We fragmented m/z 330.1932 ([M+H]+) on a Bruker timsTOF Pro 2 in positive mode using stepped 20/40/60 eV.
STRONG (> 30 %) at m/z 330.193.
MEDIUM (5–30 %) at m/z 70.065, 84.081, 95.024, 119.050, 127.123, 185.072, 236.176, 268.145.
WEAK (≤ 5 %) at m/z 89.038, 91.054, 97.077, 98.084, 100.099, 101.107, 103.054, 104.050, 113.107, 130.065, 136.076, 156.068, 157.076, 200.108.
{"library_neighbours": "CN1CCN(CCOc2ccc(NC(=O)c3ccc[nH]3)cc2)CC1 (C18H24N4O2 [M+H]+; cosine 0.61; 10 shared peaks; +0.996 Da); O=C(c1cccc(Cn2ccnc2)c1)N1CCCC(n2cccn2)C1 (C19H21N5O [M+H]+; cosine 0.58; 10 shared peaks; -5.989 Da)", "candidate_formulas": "C17H23N5O2 (+2.3 ppm), C9H27N7O4S (+4.3 ppm), C12H29FN3O4P (-6.2 ppm); 27 CHNOPSFCl formulas within 10 ppm", "formula": "C17H23N5O2", "fragments": "236.176 C13H22N3O+; 185.072 C11H9N2O+; 95.024 C4H3N2O+", "smiles": "CN1CCN(CCOc2ccc(NC(=O)c3cnc[nH]3)cc2)CC1"}
